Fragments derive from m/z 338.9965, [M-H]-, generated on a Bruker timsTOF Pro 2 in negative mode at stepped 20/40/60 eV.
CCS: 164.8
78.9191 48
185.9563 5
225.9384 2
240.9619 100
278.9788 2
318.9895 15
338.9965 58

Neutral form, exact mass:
340.0034
Which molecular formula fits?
C11H12BrF3N2O2
Proposed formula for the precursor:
C11H11BrF3N2O2-
Interpreted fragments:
318.9895 C11H10BrF2N2O2-, 240.9619 C8H6BrN2O2-, 185.9563 C6H5BrNO-, 78.9191 Br-
Losses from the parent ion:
FH (hydrogen fluoride) to 318.9895
Which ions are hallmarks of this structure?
78.9191 = bromide
Present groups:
amide, methoxy, pyridine, trifluoromethyl, aryl bromide
2D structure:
COc1ncc(Br)cc1CNC(=O)C(C)C(F)(F)F
